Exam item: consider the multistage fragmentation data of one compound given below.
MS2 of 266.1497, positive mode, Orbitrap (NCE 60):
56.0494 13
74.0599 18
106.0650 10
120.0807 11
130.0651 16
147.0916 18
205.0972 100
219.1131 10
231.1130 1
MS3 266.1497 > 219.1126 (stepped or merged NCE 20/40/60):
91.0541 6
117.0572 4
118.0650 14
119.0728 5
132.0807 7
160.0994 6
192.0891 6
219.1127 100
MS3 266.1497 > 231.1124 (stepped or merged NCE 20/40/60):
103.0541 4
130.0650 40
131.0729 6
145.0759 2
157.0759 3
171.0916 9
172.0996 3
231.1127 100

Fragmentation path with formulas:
C13H20N3O3+ -(CH5NO)-> C12H15N2O2+
C13H20N3O3+ -(H5NO)-> C13H15N2O2+
Ion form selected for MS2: [M+H]+. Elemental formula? C13H19N3O3. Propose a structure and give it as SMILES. NCC(O)CNc1ccc(N2CCOCC2=O)cc1. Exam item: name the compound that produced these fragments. 4-[4-[[(2S)-3-amino-2-hydroxypropyl]amino]phenyl]morpholin-3-one.
